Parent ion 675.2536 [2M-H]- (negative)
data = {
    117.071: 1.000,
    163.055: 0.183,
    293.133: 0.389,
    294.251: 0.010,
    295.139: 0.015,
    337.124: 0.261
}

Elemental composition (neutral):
C16H22N2O4S
RDBE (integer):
7
Inferred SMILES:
CC1CCN(S(=O)(=O)N2CC(C(=O)O)C(c3ccccc3)C2)C1
Which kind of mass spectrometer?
Bruker timsTOF Pro 2
Collision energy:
60 eV
CCS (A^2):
248.4
